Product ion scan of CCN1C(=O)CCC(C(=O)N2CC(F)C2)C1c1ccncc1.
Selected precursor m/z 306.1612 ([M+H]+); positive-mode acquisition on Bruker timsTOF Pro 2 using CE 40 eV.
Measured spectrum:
mz & rel_int (%) & annotation \\
175.087 & 100 & C10H11N2O+ \\
203.118 & 73 & C12H15N2O+ \\
80.049 & 20 & C5H6N+ \\
106.065 & 12 & C7H8N+ \\
134.060 & 7 & C8H8NO+ \\
130.065 & 7 & C9H8N+ \\
102.035 & 6 & C4H5FNO+ \\
135.091 & 6 & C8H11N2+ \\
147.092 & 6 & C9H11N2+ \\
98.060 & 6 & C5H8NO+ \\
136.099 & 5 & C8H12N2+ \\
174.079 & 5 & C10H10N2O+ \\
132.082 & 5 & C6H11FNO+ \\
107.061 & 5 & C6H7N2+ \\
